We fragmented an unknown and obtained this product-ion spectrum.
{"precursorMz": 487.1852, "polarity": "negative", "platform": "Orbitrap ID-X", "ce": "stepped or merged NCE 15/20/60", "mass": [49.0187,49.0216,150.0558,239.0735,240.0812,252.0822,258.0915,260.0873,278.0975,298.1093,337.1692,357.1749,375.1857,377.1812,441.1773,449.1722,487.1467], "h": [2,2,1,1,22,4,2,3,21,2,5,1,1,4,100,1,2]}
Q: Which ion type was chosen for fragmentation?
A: [M+HCOO]-
Q: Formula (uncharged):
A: C25H25F3N2O2
Q: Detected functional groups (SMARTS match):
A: carboxylic acid, tertiary amine, benzene ring, indole, aryl fluoride
Q: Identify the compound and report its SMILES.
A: CC1Cc2c([nH]c3ccccc23)C(c2c(F)cc(C=CC(=O)O)cc2F)N1CC(C)(C)F
